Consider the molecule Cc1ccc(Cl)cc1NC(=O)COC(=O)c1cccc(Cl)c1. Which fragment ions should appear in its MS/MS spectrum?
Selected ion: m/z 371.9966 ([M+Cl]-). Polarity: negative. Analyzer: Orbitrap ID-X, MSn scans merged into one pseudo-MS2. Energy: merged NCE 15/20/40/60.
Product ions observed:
154.990 12
158.941 33
194.917 100
220.933 2
248.928 15
336.020 3
